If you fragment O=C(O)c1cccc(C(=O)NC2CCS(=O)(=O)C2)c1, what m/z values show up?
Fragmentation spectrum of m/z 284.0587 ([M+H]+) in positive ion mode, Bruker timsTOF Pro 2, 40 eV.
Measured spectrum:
{"peaks": {"65.0394": 0.05, "93.0343": [0.05, "C6H5O+"], "103.0182": [0.02, "C7H3O+"], "121.0290": [0.59, "C7H5O2+"], "149.0240": [1.00, "C8H5O3+"]}}
